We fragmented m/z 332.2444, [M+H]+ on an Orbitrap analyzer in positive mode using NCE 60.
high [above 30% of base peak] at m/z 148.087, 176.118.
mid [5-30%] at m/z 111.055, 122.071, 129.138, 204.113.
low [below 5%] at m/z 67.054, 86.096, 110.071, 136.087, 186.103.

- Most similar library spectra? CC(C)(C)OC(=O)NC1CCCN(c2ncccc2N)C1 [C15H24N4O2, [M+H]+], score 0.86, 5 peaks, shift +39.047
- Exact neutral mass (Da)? 331.2372
- Which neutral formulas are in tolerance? C18H29N5O (-0.3 ppm), C18H37NS2 (+1.2 ppm), C13H29F4N5 (+3.7 ppm), C15H30FN5O2 (-3.7 ppm), C17H33NO5 (+3.8 ppm)
- What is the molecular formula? C18H29N5O
- Loss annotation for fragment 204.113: C7H16N2
- Annotated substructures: amide; tertiary amine; piperidine; piperazine; pyrimidine
- Tentative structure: CCCN1CCN(C(=O)C2CCCN(c3nccc(C)n3)C2)CC1
- Known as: 4-METHYL-2-[3-(4-PROPYLPIPERAZINE-1-CARBONYL)PIPERIDIN-1-YL]PYRIMIDINE
